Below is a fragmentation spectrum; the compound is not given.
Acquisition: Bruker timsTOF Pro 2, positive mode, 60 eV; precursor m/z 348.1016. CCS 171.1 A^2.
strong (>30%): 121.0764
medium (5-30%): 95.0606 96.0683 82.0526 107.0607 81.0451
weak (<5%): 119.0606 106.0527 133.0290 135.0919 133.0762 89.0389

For [M+H]+ the neutral molecule weighs 348.1016 - 1.0073 = 347.0943.
Taking C16H17N3O4S from the 85 candidates at 10 ppm (+1.0 ppm error, RDBE 10).
Working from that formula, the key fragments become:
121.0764 C7H9N2+, loss of C9H9NO4S
107.0607 C6H7N2+, loss of C10H11NO4S
96.0683 C5H8N2+, loss of C11H10NO4S
95.0606 C5H7N2+, loss of C11H11NO4S
82.0526 C4H6N2+, loss of C12H12NO4S
Portions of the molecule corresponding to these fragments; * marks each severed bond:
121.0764 *C1CCc2nccn2C1
107.0607 *CCc1nccn1C*
The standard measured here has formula C16H17N3O4S and structure O=C1OCc2ccc(S(=O)(=O)NCC3CCc4nccn4C3)cc21.
